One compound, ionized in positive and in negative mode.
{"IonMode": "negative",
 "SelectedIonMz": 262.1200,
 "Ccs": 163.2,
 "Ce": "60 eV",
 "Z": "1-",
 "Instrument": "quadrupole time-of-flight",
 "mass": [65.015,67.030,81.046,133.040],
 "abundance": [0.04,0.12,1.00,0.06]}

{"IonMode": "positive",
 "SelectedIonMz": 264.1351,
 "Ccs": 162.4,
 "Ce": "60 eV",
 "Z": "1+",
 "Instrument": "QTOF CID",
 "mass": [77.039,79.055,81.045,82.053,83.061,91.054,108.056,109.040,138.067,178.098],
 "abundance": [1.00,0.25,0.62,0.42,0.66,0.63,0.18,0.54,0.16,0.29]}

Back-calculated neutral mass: 263.1273 from 262.1200 as [M-H]-, 263.1278 from 264.1351 as [M+H]+.
FORMULA: C13H17N3O3
FRAGMENTS: from the [M-H]- precursor, 133.040 C7H5N2O-; 81.046 C4H5N2-; 67.030 C3H3N2-; 65.015 C3HN2-
SMILES: Cn1cncc1C(=O)N1CC(C(=O)O)C(C2CC2)C1
NAME: rac-(3R,4R)-4-cyclopropyl-1-(1-methyl-1H-imidazole-5-carbonyl)pyrrolidine-3-carboxylic acid
